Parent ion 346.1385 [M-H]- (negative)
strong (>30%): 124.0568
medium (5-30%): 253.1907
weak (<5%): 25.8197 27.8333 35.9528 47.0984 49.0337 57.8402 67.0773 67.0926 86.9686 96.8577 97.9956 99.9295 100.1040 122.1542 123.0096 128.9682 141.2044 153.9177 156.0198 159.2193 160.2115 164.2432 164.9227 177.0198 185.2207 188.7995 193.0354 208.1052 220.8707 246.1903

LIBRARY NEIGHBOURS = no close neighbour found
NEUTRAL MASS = 347.1445
FORMULA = C18H19F2N3O2
FRAGMENTS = 124.0568 C7H7FN-
RDBE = 10
SMILES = C(N)(=O)C(CNC(=O)Nc1cc(F)ccc1C)Cc1ccc(F)cc1
INSTRUMENT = Bruker timsTOF Pro 2
COLLISION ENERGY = 40 eV
CCS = 193.3
